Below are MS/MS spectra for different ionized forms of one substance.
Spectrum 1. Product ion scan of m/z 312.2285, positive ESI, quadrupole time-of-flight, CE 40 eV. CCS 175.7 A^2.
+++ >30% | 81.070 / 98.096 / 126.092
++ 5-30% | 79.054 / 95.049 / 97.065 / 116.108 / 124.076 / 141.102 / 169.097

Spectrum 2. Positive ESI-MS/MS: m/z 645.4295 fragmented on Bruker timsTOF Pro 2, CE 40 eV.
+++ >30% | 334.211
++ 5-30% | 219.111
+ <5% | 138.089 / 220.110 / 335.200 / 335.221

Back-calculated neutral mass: 311.2212 from 312.2285 as [M+H]+; 311.2201 from 645.4295 as [2M+Na]+.
- Assigned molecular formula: C16H29N3O3
- Annotate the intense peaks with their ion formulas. from the [M+H]+ precursor, 169.097 C8H13N2O2+; 141.102 C7H13N2O+; 126.092 C7H12NO+; 98.096 C6H12N+; 81.070 C6H9+
- Tentative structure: CN(C)C(=O)C1(CNC(=O)NC2(CO)CCCC2)CCCC1
